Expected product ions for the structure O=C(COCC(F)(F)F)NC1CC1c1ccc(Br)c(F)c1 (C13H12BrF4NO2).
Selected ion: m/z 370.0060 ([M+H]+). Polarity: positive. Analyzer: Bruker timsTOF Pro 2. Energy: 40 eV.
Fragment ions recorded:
134.053   100%
186.956   43%
113.021   41%
122.053   29%
229.998   20%
133.045   11%
162.073   7%
200.971   7%
83.011   5%
163.080   4%
212.972   4%
241.998   3%
108.038   3%
151.080   3%
146.053   3%
